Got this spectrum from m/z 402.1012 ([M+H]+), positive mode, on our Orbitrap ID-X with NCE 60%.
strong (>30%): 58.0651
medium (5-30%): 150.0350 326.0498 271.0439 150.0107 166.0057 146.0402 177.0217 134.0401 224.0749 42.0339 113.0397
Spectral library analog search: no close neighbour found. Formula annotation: C20H17ClFN3O3. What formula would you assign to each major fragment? 326.0498 C17H10ClFN3O+; 271.0439 C15H9ClFN2+; 58.0651 C3H8N+. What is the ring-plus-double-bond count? 13. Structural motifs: amide, alcohol, benzene ring, aryl fluoride, aryl chloride. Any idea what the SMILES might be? CC(CO)NC(=O)c1cc(-c2ccc(Cl)cc2)nn(-c2cccc(F)c2)c1=O.
